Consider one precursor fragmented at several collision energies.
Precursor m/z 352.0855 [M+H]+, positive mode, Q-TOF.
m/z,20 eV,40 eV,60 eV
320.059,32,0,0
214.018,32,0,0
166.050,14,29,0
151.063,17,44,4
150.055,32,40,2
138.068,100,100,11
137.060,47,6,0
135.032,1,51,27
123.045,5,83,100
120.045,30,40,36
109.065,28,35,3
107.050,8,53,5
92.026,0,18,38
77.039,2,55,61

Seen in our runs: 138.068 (C8H10O2+) tops the low-energy scan, 123.045 (C7H7O2+) tops the high-energy scan.
Fragments	320.059 C15H14NO5S+, 214.018 C8H8NO4S+, 151.063 C8H9NO2+, 150.055 C8H8NO2+, 138.068 C8H10O2+, 137.060 C8H9O2+, 135.032 C7H5NO2+, 123.045 C7H7O2+
Formula	C16H17NO6S
Smiles	COC(=O)c1cccc(NS(=O)(=O)c2cc(OC)ccc2OC)c1
